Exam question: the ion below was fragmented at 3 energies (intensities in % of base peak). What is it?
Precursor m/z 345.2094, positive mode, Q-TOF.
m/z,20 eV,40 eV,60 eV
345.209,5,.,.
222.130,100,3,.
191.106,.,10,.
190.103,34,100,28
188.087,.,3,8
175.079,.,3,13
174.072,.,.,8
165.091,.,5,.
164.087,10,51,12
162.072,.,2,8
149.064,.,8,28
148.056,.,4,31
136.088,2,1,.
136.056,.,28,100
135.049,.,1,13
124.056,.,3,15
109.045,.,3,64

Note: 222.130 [C13H17FNO+] is the top peak at low CE, replaced by 136.056 [C8H7FN+] once the energy is high.
1. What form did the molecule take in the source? [M+H]+
2. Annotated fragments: 222.130 C13H17FNO+, 190.103 C12H13FN+, 175.079 C11H10FN+, 164.087 C10H11FN+, 149.064 C9H8FN+, 148.056 C9H7FN+, 136.056 C8H7FN+, 135.049 C8H6FN+
3. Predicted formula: C19H25FN4O
4. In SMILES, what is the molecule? c1(F)ccc(N2CCC(OC)CC2)c(CN(C)c2nccc(C)n2)c1
